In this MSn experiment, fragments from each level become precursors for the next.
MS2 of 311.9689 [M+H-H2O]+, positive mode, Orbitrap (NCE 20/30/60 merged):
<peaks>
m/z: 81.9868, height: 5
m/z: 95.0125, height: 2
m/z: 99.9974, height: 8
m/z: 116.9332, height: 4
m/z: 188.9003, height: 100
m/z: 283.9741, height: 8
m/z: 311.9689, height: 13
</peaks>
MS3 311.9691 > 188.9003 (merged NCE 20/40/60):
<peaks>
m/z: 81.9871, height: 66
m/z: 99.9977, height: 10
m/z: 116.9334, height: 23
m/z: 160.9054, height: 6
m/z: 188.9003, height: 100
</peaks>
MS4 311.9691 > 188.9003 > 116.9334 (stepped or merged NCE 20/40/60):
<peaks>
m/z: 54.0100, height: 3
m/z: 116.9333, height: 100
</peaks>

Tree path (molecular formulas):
C12H11BrNO2S+ -(C7H9NO)-> C5H2BrOS+
{"formula": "C12H12BrNO3S", "smiles": "CC(O)(CNC(=O)c1cc(Br)cs1)c1ccco1"}
